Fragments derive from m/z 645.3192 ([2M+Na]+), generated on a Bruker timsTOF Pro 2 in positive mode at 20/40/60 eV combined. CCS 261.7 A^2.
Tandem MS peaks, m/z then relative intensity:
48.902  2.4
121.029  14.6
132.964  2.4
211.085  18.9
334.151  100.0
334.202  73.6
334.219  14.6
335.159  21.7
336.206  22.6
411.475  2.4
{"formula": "C18H21N3O2", "precursor_ion": "C36H42N6NaO4+", "smiles": "Cn1ncc(C(=O)N2CCOC(c3ccccc3)C2)c1C1CC1"}
